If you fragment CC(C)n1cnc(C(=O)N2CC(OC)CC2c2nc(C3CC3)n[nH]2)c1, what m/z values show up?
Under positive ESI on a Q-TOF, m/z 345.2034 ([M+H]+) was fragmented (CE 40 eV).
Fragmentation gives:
95.0246:0.55  136.0873:0.03  137.0719:1.00  160.0878:0.07  210.1238:0.02
Collision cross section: 187.0
